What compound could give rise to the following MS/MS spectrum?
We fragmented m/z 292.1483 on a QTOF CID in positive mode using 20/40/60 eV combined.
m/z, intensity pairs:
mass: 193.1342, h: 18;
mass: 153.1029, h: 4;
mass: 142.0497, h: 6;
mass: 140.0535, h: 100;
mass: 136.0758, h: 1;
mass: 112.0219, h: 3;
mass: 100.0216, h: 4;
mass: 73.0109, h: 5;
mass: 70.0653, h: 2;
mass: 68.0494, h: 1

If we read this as [M+H]+, the neutral should be 292.1483 - 1.0073 = 291.1410 Da.
Mass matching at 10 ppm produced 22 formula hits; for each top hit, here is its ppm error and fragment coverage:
C15H21N3OS +1.7 ppm, 96%
C12H19F2N3O3 +5.4 ppm, 97%
C8H18FN9S +7.0 ppm, 96%
Product-ion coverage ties C15H21N3OS with C12H19F2N3O3; formula assigned as C15H21N3OS (+1.7 ppm, RDBE 7).
Consistent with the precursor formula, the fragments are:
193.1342 C11H17N2O+, loss of C4H5NS
153.1029 C8H13N2O+, loss of C7H9NS
140.0535 C7H10NS+, loss of C8H12N2O
100.0216 C4H6NS+, loss of C11H16N2O
Rough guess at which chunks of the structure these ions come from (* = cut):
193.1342 *C(C)(C)NCc1noc2c1CCCC2
153.1029 *NCc1noc2c1CCCC2
140.0535 *C(C)(C)c1nc(C)cs1
100.0216 *c1nc(C)cs1
Confirmed: Cc1csc(C(C)(C)NCc2noc3c2CCCC3)n1 (C15H21N3OS).
